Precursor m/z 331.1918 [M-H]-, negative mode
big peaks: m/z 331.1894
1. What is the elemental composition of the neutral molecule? C20H28O4
2. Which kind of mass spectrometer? Orbitrap ID-X, MSn scans merged into one pseudo-MS2
3. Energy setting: NCE 20/40/60 merged
